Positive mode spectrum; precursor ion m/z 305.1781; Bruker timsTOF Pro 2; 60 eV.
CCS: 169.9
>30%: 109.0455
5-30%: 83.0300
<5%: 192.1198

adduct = [M+H]+
neutral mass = 304.1699
formula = C16H21FN4O
fragments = 109.0455 C7H6F+
diagnostic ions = 109.0455 = fluorobenzyl
groups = methoxy, tertiary amine, benzene ring, piperidine, aryl fluoride
smiles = COCc1n[nH]c(C2CCCCN2Cc2ccccc2F)n1
